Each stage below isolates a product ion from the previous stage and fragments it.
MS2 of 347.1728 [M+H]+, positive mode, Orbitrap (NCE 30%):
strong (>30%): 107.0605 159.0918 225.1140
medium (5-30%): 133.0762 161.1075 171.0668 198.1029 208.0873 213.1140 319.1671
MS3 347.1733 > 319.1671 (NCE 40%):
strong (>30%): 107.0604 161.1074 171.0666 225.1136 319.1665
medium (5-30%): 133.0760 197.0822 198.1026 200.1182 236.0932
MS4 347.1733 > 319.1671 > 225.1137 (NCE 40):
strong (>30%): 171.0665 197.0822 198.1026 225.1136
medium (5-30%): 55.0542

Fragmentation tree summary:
C18H19N8+ -(N2)-> C18H19N6+
Q: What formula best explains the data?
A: C18H18N8
Q: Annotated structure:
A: c1ccc(NCC2CCN(c3nc4ccccc4n4nnnc34)C2)nc1
